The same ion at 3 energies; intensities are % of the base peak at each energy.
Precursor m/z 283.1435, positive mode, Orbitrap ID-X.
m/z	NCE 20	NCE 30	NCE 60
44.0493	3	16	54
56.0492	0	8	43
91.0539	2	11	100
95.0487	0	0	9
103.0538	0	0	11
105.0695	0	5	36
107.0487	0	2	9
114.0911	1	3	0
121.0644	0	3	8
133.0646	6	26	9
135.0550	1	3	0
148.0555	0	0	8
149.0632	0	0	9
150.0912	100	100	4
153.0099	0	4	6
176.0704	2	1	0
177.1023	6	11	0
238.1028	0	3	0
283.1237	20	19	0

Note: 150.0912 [C9H12NO+] is the top peak at low CE, replaced by 91.0539 [C7H7+] once the energy is high.
What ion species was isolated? [M+H]+
Which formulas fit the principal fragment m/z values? 177.1023 C10H13N2O+, 150.0912 C9H12NO+, 133.0646 C9H9O+, 105.0695 C8H9+, 103.0538 C8H7+, 91.0539 C7H7+, 56.0492 C3H6N+, 44.0493 C2H6N+
Empirical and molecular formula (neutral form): C17H18N2O2
Inferred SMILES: O=C(NCc1ccccc1)N1CCOc2ccccc2C1
